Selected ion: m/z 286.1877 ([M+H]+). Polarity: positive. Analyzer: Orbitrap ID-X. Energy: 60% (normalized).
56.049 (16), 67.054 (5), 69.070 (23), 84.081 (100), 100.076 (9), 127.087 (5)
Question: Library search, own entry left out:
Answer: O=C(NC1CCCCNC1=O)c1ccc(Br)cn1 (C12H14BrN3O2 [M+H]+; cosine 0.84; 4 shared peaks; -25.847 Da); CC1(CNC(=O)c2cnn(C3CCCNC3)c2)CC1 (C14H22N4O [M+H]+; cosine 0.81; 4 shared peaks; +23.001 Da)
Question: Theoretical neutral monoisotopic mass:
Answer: 285.1801
Question: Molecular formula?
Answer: C12H23N5O3
Question: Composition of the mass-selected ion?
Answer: C12H24N5O3+
Question: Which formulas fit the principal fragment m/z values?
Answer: 100.076 C5H10NO+; 84.081 C5H10N+; 69.070 C5H9+; 67.054 C5H7+; 56.049 C3H6N+
Question: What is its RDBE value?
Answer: 4
Question: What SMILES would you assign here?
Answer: CC1(CCCNC(=O)NCCCCC(N)C(=O)O)N=N1
Question: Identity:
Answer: DiZPK
